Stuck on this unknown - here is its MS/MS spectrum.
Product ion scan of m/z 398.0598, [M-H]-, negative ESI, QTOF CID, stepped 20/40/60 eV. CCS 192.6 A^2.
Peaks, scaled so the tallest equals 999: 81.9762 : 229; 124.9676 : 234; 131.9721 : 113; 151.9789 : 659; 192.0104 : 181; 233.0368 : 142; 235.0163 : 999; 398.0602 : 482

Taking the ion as [M-H]-, the neutral mass is 398.0598 + 1.0073 = 399.0671 Da.
Accurate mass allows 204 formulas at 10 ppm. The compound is C17H13F4N3O2S (+1.5 ppm, 11 rings plus double bonds).
Identify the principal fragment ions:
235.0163 C8H6F3N2OS-, loss of C9H6FNO
192.0104 C7H5F3NS-, loss of C10H7FN2O2
151.9789 C4HF3NS-, loss of C13H11FN2O2
131.9721 C4F2NS-, loss of C13H12F2N2O2
81.9762 C3NS-, loss of C14H12F4N2O2
Record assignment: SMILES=CCC(NC(=O)c1cc(-c2ccccc2F)no1)c1nc(C(F)(F)F)cs1; formula=C17H13F4N3O2S
